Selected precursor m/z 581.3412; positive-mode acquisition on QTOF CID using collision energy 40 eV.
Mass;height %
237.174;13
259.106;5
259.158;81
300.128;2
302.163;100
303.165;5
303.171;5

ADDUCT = [2M+Na]+
FORMULA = C15H22FN3O
GROUPS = tertiary amine; urea; benzene ring; aryl fluoride
SMILES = CC(CN1CCCN(C(N)=O)CC1)c1ccc(F)cc1
